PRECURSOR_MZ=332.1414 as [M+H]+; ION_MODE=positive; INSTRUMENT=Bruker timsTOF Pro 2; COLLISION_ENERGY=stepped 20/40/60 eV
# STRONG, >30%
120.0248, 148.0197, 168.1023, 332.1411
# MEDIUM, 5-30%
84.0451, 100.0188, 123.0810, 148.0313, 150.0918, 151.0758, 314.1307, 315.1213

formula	C17H18FN3O3
smiles	N#Cc1cc(C(=O)NC2CCC(=O)NC2C2CCCO2)ccc1F
